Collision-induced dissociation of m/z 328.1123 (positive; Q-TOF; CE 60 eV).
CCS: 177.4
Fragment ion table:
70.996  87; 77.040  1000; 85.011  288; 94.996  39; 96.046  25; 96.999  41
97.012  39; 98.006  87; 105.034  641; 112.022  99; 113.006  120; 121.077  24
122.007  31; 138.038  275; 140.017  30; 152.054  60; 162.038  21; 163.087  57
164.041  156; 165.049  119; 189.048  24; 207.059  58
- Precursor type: [M+H]+
- Neutral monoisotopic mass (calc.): 327.1041
- Calculated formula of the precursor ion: C17H18N3O2S+
- Assign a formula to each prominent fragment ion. 164.041 C8H8N2S+; 105.034 C7H5O+; 77.040 C6H5+
- What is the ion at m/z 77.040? C6H5+
- Single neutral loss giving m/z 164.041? C9H10NO2
- Any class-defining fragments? 105.034 = benzoyl, 77.040 = phenyl
- Composition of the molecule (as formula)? C17H17N3O2S
- Calc. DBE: 11
- What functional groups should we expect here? amide, benzene ring, thiazole
- Structure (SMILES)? Cc1oncc1-c1csc(C(C)CNC(=O)c2ccccc2)n1
